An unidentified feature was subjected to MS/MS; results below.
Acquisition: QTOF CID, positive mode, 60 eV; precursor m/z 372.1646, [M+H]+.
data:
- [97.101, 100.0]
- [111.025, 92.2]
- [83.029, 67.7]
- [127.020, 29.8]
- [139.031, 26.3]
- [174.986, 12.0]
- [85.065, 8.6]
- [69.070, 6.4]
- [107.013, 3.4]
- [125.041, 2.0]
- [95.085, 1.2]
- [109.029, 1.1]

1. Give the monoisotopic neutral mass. 371.1567
2. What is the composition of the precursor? C18H27FNO4S+
3. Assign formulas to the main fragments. 174.986 C6H4FO3S+; 111.025 C6H4FO+; 97.101 C7H13+; 85.065 C5H9O+; 83.029 C5H4F+
4. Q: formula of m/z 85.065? C5H9O+
5. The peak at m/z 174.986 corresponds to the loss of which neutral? C12H23NO
6. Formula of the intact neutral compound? C18H26FNO4S
7. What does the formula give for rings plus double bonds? 6
8. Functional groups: sulfonamide; benzene ring; aryl fluoride
9. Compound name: N-(2,2-dimethylcyclopentyl)-3-fluoro-4-(oxan-4-yloxy)benzene-1-sulfonamide
10. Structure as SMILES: CC1(C)CCCC1NS(=O)(=O)c1ccc(OC2CCOCC2)c(F)c1
